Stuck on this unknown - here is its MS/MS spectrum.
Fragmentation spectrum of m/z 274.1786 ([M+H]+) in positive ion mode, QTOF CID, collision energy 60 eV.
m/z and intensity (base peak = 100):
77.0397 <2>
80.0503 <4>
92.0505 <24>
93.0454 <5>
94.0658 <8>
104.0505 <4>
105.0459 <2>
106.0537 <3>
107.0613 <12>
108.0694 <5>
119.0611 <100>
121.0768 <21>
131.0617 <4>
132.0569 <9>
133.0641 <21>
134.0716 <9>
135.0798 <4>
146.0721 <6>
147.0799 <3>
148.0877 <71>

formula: C13H19N7
rdbe: 8
smiles: CCCCn1nnnc1CN1CCc2cncnc2C1
name: 1-butyl-5-({5H,6H,7H,8H-pyrido[3,4-d]pyrimidin-7-yl}methyl)-1H-1,2,3,4-tetrazole
